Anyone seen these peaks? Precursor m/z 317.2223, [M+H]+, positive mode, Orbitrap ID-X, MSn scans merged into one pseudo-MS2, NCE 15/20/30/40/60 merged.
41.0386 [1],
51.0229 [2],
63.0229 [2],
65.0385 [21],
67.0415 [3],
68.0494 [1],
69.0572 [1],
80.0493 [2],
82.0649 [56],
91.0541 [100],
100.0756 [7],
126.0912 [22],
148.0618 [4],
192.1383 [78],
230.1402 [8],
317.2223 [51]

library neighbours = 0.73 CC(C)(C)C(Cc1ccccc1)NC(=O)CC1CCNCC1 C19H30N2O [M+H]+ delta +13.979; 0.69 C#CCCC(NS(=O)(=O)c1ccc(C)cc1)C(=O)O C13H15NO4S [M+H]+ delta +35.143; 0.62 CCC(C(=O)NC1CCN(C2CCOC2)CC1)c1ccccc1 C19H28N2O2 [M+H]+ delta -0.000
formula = C19H28N2O2
diagnostic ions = 91.0541 = benzyl/tropylium
smiles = c1(COCC2CCN(C(=O)CCC3CCNC3)C2)ccccc1
